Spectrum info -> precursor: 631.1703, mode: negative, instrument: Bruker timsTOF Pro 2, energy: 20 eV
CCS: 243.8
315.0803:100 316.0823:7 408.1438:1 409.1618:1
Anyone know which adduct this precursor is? [2M-H]-
Which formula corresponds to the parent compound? C16H16N2O3S
PRECURSOR_FORMULA: C32H31N4O6S2-
